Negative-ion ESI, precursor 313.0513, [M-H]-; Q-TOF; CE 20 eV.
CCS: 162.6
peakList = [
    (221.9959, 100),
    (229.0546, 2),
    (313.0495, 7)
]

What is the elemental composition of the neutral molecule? C15H13F3O2S
Translate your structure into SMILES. O=S(=O)(Cc1ccccc1)Cc1cccc(C(F)(F)F)c1
